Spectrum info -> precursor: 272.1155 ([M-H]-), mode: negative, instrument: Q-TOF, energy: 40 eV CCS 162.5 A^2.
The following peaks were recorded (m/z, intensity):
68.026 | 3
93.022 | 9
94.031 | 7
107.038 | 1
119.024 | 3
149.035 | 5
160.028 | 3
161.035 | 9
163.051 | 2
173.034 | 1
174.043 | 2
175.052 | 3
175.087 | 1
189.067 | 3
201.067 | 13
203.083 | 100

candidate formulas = C13H15N5O2 (+0.7 ppm), C10H19ClF3N3 (+3.0 ppm), C10H16FN5O3 (-3.4 ppm), C12H20ClN3O2 (-6.0 ppm), C7H20ClN5O4 (+8.8 ppm); 18 CHNOPSFCl formulas within 10 ppm
formula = C13H15N5O2
fragments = 203.083 C11H11N2O2-, 189.067 C10H9N2O2-, 161.035 C8H5N2O2-, 149.035 C7H5N2O2-, 94.031 C5H4NO-
smiles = O=C(c1cncc(O)c1)N1CCCC1Cn1ccnn1
